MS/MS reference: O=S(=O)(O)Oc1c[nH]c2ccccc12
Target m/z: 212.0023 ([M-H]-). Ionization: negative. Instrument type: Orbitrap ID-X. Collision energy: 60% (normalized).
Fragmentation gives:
strong (>30%): 79.9567
medium (5-30%): 80.9645 92.0499 132.0447
